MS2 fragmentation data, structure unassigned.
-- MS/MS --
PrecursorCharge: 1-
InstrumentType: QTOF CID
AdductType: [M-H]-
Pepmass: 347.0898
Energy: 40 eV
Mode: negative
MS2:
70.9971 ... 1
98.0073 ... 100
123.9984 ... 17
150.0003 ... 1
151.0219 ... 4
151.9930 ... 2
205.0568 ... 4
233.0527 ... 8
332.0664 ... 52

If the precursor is [M-H]-, then M = 347.0898 + 1.0073 = 348.0971 Da.
Taking C17H20N2O2S2 from the 107 candidates at 10 ppm (+1.3 ppm error, RDBE 9).
So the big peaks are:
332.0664 C16H16N2O2S2-, loss of a methyl radical (CH3)
233.0527 C12H11NO2S-, loss of C5H8NS
151.0219 C8H7OS-, loss of C9H12N2OS
123.9984 C6H4OS-, loss of C11H15N2OS
98.0073 C4H4NS-, loss of C13H15NO2S
Fragments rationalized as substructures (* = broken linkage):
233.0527 *S(=O)c1ccc(C(=O)NC2(*)CCCC2)cc1
123.9984 *c1ccc(S(*)=O)cc1
98.0073 *c1nc(C)cs1
Thus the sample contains 4-methanesulfinyl-N-[1-(4-methyl-1,3-thiazol-2-yl)cyclopentyl]benzamide (C17H20N2O2S2), drawn as Cc1csc(C2(NC(=O)c3ccc(S(C)=O)cc3)CCCC2)n1.
This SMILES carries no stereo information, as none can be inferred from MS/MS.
